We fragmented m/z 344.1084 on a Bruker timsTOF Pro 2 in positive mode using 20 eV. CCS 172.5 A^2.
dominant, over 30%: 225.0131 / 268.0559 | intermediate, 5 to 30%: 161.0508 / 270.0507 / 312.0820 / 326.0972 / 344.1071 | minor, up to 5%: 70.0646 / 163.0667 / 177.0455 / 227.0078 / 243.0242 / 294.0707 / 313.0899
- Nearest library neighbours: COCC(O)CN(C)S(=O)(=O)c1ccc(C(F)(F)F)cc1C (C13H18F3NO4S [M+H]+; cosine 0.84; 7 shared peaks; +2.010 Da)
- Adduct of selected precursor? [M+H]+
- Formula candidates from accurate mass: C14H18FN3O4S (+2.7 ppm), C14H19ClFN5S (-6.6 ppm), C13H17F4NO5 (-9.2 ppm); 77 CHNOPSFCl formulas within 10 ppm
- Proposed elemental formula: C14H18FN3O4S
- Structure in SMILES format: COCC(O)CN(C)S(=O)(=O)c1ccc(-n2cccn2)c(F)c1
